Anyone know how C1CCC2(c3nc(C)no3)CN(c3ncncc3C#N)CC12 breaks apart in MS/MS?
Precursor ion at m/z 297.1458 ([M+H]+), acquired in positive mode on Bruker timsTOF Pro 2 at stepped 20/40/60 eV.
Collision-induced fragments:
<pre>
77.039 [9]
79.029 [7]
79.054 [2]
81.070 [6]
83.024 [6]
91.054 [10]
93.070 [8]
94.040 [3]
106.040 [3]
121.051 [15]
133.051 [35]
186.103 [2]
196.087 [2]
213.114 [16]
297.146 [100]
</pre>
Collision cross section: 174.8
